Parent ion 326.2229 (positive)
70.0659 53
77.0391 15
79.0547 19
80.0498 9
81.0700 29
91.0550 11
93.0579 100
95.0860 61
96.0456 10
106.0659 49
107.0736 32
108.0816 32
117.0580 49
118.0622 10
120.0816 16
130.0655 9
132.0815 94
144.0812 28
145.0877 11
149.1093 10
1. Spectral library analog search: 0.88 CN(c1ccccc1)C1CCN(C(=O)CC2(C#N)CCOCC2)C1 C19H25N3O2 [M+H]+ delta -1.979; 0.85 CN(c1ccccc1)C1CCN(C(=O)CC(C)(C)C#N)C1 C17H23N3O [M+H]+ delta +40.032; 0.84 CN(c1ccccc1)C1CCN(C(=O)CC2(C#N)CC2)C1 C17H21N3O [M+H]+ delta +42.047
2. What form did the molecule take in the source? [M+H]+
3. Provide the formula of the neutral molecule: C20H27N3O
4. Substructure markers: 70.0659 = pyrrolinium (proline/pyrrolidine immonium)
5. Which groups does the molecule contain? amide; aniline nitrogen; nitrile; benzene ring; pyrrolidine
6. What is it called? 1-(2-{3-[methyl(phenyl)amino]pyrrolidin-1-yl}-2-oxoethyl)cyclohexane-1-carbonitrile
7. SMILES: CN(c1ccccc1)C1CCN(C(=O)CC2(C#N)CCCCC2)C1
8. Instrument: Bruker timsTOF Pro 2
9. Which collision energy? 60 eV
10. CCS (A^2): 176.3
